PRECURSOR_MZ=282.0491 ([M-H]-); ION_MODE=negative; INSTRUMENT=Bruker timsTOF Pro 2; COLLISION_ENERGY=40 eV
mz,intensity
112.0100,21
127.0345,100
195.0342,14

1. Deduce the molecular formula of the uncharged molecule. C10H13N5OS2
2. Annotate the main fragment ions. 127.0345 C5H7N2S-; 112.0100 C4H4N2S-
3. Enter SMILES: CCc1nnc(NC(=O)N(C)Cc2cscn2)s1
